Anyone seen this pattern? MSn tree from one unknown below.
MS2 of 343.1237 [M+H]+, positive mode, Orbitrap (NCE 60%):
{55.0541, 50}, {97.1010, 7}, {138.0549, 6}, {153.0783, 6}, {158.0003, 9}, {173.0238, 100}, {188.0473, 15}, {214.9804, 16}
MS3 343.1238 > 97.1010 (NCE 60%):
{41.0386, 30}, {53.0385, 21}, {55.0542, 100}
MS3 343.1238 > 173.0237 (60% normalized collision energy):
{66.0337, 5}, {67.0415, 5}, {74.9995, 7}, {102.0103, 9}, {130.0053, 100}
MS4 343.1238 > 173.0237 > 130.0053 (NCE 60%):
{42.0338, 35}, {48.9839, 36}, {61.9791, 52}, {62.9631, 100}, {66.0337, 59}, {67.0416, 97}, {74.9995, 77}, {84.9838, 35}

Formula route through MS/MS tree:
C16H24ClN2O2S+ -(C9H11ClN2O2S)-> C7H13+
C16H24ClN2O2S+ -(C9H16NS)-> C7H8ClNO2+ -(C2H3O)-> C5H5ClNO+
formula: C16H23ClN2O2S
smiles: COc1cc(NC(=S)NC2CCCCCC2)c(OC)cc1Cl
name: N-(4-chloro-2,5-dimethoxyphenyl)-N'-cycloheptylthiourea
